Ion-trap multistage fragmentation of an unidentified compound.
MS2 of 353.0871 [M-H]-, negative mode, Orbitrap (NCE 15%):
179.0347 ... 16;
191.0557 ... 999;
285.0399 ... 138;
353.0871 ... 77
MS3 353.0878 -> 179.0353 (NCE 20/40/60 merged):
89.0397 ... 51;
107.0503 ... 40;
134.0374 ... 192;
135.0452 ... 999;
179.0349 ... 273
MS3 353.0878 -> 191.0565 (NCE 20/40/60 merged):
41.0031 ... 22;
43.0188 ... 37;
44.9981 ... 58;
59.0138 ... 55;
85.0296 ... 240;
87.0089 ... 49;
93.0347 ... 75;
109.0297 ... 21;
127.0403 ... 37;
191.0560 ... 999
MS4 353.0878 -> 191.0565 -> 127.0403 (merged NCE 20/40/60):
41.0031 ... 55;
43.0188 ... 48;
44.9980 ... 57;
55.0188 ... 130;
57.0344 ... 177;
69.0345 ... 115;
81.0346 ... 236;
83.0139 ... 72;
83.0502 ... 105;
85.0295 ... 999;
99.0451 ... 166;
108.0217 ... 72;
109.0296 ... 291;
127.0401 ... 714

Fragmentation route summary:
C16H17O9- -(C7H10O5)-> C9H7O4-
C16H17O9- -(C9H6O3)-> C7H11O6- -(CH4O3)-> C6H7O3-
Formula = C16H18O9
Name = 1-Caffeoylquinic acid
Smiles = O=C(C=Cc1ccc(O)c(O)c1)OC1(C(=O)O)CC(O)C(O)C(O)C1
